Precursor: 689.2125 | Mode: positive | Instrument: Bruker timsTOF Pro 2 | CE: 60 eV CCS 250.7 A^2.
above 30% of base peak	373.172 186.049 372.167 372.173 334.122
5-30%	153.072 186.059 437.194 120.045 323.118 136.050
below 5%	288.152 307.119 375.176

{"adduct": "[2M+Na]+", "formula": "C19H15N3O3", "precursor_ion": "C38H30N6NaO6+", "groups": "methoxy, benzene ring, pyridine", "smiles": "COc1ccccc1-c1noc(-c2cc3ccccc3c(=O)n2C)n1"}
